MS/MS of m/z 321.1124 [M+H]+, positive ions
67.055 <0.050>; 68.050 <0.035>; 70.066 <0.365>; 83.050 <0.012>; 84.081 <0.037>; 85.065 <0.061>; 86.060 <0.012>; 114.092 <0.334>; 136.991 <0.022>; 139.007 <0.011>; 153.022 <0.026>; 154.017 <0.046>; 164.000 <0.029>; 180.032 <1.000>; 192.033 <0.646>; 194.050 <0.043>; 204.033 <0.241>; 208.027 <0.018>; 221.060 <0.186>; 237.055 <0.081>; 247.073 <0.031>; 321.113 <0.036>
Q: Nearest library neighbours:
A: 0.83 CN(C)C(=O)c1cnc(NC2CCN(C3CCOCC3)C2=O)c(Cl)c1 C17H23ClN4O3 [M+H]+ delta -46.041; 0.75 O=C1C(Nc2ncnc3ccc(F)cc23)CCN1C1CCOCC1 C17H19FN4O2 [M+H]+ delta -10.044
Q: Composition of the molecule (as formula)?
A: C15H17ClN4O2
Q: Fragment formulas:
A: 192.033 C9H7ClN3+, 180.032 C8H7ClN3+, 70.066 C4H8N+
Q: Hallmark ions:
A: 70.066 = pyrrolinium (proline/pyrrolidine immonium)
Q: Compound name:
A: 5-chloro-6-{[1-(oxan-4-yl)-2-oxopyrrolidin-3-yl]amino}pyridine-3-carbonitrile
Q: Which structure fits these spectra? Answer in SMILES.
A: N#Cc1cnc(NC2CCN(C3CCOCC3)C2=O)c(Cl)c1
Q: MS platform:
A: Bruker timsTOF Pro 2
Q: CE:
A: 40 eV
